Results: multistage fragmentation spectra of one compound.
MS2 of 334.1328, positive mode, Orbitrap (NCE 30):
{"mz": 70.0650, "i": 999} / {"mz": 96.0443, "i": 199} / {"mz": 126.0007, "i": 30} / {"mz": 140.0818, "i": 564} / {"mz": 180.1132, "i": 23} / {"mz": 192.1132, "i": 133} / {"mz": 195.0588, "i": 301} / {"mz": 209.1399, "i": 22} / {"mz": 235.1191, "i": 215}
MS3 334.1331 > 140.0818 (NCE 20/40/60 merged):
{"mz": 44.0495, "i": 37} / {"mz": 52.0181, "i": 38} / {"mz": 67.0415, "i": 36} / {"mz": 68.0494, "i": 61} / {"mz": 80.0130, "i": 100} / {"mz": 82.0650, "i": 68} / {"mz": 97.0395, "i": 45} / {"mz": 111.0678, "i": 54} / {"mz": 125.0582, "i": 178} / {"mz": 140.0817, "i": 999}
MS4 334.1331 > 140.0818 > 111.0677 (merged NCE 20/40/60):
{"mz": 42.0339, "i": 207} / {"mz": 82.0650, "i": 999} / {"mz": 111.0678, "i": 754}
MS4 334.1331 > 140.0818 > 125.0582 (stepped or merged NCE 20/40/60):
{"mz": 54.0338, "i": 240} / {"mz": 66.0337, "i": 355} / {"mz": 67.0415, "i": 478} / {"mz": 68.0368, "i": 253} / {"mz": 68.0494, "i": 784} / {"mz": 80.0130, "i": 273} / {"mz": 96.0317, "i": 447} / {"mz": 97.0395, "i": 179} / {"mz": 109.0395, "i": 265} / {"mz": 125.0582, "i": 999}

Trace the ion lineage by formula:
C15H20N5O2S+ -(C9H10N2OS)-> C6H10N3O+ -(HN2)-> C6H9NO+
C15H20N5O2S+ -(C9H10N2OS)-> C6H10N3O+ -(CH3)-> C5H7N3O+
1. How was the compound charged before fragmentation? [M+H]+
2. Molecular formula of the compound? C15H19N5O2S
3. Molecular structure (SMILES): CN(C)c1ccc(OC2CCN(C(=O)Nc3cccs3)C2)nn1
